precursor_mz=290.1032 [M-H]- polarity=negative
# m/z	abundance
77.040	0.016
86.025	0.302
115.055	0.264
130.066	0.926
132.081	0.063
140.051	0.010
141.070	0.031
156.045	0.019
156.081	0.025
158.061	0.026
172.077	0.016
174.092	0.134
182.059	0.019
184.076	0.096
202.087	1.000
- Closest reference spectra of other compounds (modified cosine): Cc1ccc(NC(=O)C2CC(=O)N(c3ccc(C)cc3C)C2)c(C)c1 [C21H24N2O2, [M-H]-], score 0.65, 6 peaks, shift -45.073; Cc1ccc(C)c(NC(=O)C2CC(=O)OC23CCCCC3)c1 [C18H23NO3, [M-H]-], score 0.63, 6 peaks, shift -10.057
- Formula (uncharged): C15H17NO5
- How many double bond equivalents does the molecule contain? 8
- Which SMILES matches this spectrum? O=C(NC1(C(=O)O)CCc2ccccc21)C1COCCO1
- Which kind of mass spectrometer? Bruker timsTOF Pro 2
- Energy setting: 40 eV
- CCS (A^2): 171.9
